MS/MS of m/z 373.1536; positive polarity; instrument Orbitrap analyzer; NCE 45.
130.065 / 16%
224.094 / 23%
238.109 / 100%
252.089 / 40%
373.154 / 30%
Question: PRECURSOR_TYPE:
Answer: [M+Na]+
Question: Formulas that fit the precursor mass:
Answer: C19H27O4P (-0.9 ppm), C14H22N8OS (+1.9 ppm), C19H19FN6 (-3.3 ppm), C21H22N2O3 (+3.8 ppm), C11H20F2N8O3 (+5.0 ppm); 28 CHNOPSFCl formulas within 5 ppm
Question: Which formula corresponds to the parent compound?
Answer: C21H22N2O3
Question: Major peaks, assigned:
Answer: 252.089 C15H12N2O2+, 238.109 C15H14N2O+, 224.094 C14H12N2O+
Question: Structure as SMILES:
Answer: C(=O)(C1CC1)N1CCCc2ccc(NC(=O)COc3ccccc3)cc21
